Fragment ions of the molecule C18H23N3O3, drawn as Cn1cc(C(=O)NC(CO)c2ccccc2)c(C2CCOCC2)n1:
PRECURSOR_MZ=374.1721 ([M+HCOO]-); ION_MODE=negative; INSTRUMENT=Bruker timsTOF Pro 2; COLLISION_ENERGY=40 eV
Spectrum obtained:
104.051 (147), 132.046 (31), 165.103 (116), 280.145 (84), 298.156 (999)
